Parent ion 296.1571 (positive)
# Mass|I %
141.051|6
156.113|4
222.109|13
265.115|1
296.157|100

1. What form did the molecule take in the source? [M+H]+
2. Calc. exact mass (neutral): 295.1496
3. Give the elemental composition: C15H19F2N3O
4. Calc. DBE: 7
5. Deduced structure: CN1C(=O)NC2CN(CCc3ccc(F)c(F)c3)CCC21
6. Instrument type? Orbitrap ID-X
7. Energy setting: 20% (normalized)
